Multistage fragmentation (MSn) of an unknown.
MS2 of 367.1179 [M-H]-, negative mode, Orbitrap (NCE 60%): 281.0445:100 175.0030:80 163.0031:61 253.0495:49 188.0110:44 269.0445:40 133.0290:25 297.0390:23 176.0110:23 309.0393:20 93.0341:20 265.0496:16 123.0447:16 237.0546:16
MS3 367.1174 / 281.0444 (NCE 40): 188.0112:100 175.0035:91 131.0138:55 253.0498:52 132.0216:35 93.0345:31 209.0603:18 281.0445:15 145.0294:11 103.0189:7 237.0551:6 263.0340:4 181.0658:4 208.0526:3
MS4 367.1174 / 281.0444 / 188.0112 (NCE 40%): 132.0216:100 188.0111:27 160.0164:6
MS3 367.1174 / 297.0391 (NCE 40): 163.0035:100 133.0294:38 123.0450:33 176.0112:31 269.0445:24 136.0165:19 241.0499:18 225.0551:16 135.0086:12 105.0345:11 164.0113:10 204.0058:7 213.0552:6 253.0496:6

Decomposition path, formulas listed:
C21H19O6-, minus C5H10O gives C16H9O5-, minus C6H5O gives C10H4O4-
C21H19O6-, minus C5H10 gives C16H9O6-
Identify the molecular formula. C21H20O6
Best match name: Icaritin
Which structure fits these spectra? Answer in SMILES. COc1ccc(-c2oc3c(CC=C(C)C)c(O)cc(O)c3c(=O)c2O)cc1
